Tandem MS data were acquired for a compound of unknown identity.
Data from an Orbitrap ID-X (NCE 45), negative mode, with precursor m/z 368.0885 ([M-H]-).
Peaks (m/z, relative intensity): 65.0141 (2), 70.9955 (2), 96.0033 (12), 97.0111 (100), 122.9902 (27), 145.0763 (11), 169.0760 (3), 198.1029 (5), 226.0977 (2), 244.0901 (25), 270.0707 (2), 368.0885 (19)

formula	C19H19N3OS2
rdbe	12
smiles	Cc1cccc(-n2nc3c(c2NC(=O)Cc2cccs2)CSC3)c1C
